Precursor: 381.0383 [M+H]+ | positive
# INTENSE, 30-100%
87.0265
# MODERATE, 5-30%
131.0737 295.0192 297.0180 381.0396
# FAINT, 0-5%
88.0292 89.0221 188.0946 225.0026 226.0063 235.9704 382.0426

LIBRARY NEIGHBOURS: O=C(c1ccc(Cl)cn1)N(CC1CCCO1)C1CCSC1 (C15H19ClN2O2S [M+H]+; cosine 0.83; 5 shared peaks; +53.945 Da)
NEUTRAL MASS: 380.0306
FORMULA: C15H17BrN4OS
FRAGMENTS: 295.0192 C11H12BrN4O+, 87.0265 C4H7S+
RDBE: 9
SMILES: Cc1c(C(=O)N(C)C2CCSC2)nnn1-c1cccc(Br)c1
INSTRUMENT: Bruker timsTOF Pro 2
COLLISION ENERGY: 20 eV
CCS: 184.6
